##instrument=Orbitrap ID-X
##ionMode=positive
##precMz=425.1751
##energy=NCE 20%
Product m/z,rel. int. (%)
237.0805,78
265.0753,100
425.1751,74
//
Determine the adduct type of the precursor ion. [M+H]+. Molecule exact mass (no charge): 424.1681. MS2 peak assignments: 265.0753 C11H13N4O2S+, 237.0805 C10H13N4OS+. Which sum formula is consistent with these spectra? C21H24N6O2S. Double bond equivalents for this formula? 13. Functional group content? amide; lactam; benzene ring; indole; pyrrolidine. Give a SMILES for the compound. O=C(NCCc1c[nH]c2ccccc12)C1CCCN1c1nnc(N2CCCC2=O)s1. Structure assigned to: N-[2-(1H-indol-3-yl)ethyl]-1-[5-(2-oxopyrrolidin-1-yl)-1,3,4-thiadiazol-2-yl]pyrrolidine-2-carboxamide.
